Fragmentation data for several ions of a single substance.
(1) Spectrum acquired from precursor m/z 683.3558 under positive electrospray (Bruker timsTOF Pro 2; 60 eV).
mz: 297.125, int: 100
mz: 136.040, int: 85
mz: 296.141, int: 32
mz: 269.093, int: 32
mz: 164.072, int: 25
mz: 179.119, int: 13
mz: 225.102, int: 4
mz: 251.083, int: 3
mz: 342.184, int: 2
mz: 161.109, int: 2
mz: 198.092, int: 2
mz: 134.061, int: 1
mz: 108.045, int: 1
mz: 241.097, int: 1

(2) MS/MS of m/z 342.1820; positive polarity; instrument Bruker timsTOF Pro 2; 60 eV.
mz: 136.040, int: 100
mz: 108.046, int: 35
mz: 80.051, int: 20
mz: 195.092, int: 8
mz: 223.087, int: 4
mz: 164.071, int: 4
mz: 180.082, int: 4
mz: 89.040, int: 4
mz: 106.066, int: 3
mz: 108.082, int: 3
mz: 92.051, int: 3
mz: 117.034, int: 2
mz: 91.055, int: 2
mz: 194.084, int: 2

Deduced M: 341.1743 from 683.3558 as [2M+H]+, 341.1747 from 342.1820 as [M+H]+.
{"formula": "C19H23N3O3", "fragments": "from the [M+H]+ precursor, 223.087 C14H11N2O+, 195.092 C13H11N2+, 136.040 C7H6NO2+, 108.046 C6H6NO+, 80.051 C5H6N+", "name": "2-ethoxy-N-[5-(ethylcarbamoyl)-2-methylphenyl]-6-methylpyridine-3-carboxamide", "smiles": "CCNC(=O)c1ccc(C)c(NC(=O)c2ccc(C)nc2OCC)c1"}
